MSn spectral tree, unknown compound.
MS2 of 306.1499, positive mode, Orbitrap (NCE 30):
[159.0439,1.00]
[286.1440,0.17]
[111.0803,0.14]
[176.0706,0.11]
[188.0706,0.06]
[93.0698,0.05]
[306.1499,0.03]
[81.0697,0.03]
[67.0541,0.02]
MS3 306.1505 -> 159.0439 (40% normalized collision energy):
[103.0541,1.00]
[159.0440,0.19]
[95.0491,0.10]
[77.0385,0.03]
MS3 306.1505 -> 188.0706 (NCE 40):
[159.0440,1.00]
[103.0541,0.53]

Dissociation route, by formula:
C17H21FNO3+ -(C7H14FNO)-> C10H7O2+
C17H21FNO3+ -(C6H11FO)-> C11H10NO2+
ADDUCT	[M+H]+
FORMULA	C17H20FNO3
SMILES	Cc1cccc2oc(C(=O)NCC3(CF)CCOCC3)cc12
